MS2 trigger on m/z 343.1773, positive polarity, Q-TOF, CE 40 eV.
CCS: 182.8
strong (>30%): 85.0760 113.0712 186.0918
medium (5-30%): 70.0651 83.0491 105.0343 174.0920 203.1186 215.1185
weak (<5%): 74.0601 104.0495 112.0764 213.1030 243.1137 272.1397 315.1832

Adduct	[M+H]+
Formula	C18H22N4O3
Smiles	Cc1oc(-c2ccccc2)nc1CCNC(=O)CN1CCNC(=O)C1
Name	N-[2-(5-methyl-2-phenyl-1,3-oxazol-4-yl)ethyl]-2-(3-oxopiperazin-1-yl)acetamide
